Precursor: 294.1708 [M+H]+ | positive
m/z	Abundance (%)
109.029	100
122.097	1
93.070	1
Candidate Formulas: C16H23NO4 (+2.8 ppm), C14H25F2NOS (+3.5 ppm), C11H24ClN5O2 (+5.7 ppm); 15 CHNOPSFCl formulas within 10 ppm
Formula: C16H23NO4
Precursor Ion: C16H24NO4+
Smiles: CCOC1CC(O)C12CCN(C(=O)c1ccoc1C)CC2
Instrument: Bruker timsTOF Pro 2
Collision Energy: 40 eV
Ccs: 169.4
